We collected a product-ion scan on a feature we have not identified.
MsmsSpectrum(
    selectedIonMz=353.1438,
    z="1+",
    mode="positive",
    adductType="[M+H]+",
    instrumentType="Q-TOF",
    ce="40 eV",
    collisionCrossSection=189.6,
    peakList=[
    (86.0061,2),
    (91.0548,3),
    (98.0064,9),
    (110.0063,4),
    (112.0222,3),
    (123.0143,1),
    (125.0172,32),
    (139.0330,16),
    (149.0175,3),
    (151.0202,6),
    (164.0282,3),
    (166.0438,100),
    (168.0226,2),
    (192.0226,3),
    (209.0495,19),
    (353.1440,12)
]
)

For [M+H]+ the neutral molecule weighs 353.1438 - 1.0073 = 352.1365.
Filtering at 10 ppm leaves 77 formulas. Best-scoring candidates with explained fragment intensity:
C15H23ClF2N2O3 0.0 ppm, 90%
C16H21FN4O2S -1.1 ppm, 100%
C11H22ClFN8S +1.3 ppm, 96%
C19H20N4OS +2.1 ppm, 100%
C9H18F2N10OS +3.2 ppm, 99%
Coverage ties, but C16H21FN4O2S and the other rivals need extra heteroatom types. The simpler C19H20N4OS is right (+2.1 ppm; RDBE 12).
Annotated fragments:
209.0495 C8H9N4OS+, loss of C11H12
166.0438 C7H8N3S+, loss of C12H13NO
139.0330 C6H7N2S+, loss of C13H14N2O
125.0172 C5H5N2S+, loss of C14H16N2O
Fragments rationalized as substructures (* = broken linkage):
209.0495 *NC(=O)c1cnc(-c2cnn(C)c2)s1
166.0438 *c1cnc(-c2cnn(C)c2)s1
Match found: C19H20N4OS / Cn1cc(-c2ncc(C(=O)NC3CCCC3c3ccccc3)s2)cn1
